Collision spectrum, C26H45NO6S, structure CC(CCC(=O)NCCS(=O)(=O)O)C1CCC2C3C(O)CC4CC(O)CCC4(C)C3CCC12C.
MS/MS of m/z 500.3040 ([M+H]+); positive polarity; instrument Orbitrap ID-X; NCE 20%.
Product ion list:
72.0803 = 15 <C4H10N+>, 126.0213 = 17 <C2H8NO3S+>, 149.1321 = 4 <C11H17+>, 161.1319 = 6 <C12H17+>, 175.1478 = 8 <C13H19+>,
189.1633 = 7 <C14H21+>, 201.1633 = 12 <C15H21+>, 208.0634 = 15 <C7H14NO4S+>, 215.1787 = 9 <C16H23+>, 288.1259 = 7 <C13H22NO4S+>,
339.2673 = 14 <C24H35O+>, 464.2827 = 100 <C26H42NO4S+>
